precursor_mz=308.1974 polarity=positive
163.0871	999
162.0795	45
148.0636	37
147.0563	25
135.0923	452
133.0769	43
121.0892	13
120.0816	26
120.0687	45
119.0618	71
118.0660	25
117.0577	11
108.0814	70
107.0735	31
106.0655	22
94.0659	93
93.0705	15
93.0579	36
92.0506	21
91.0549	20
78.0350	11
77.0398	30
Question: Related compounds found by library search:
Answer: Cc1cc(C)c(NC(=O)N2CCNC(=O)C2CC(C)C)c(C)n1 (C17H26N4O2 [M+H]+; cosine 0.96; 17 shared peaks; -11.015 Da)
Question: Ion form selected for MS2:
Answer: [M+H]+
Question: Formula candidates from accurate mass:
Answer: C16H25N3O3 (+1.7 ppm), C14H27F2N3S (+2.4 ppm), C14H30NO4P (-3.7 ppm), C9H22FN9O2 (+6.8 ppm); 14 CHNOPSFCl formulas within 10 ppm
Question: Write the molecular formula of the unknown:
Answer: C16H25N3O3
Question: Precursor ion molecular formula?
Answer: C16H26N3O3+
Question: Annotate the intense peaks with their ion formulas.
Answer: 163.0871 C9H11N2O+, 135.0923 C8H11N2+, 94.0659 C6H8N+
Question: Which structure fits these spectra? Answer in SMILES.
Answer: CCOCC1CN(C(=O)Nc2c(C)cc(C)nc2C)CCO1
Question: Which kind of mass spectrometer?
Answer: Bruker timsTOF Pro 2
Question: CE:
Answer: 60 eV
Question: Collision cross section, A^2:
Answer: 176.8
